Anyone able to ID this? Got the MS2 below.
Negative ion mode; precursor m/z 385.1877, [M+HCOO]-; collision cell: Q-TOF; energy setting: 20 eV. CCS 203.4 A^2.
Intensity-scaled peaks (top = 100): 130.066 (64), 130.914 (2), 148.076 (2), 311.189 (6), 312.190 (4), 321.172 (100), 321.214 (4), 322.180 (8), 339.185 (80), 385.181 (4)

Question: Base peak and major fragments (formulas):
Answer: 339.185 C19H23N4O2-, 321.172 C19H21N4O-, 130.066 C9H8N-
Question: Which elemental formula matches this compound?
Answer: C19H24N4O2
Question: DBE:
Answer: 10
Question: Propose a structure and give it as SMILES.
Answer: O=C(NCc1ccn(C2CCCC2)n1)NC1c2ccccc2CC1O
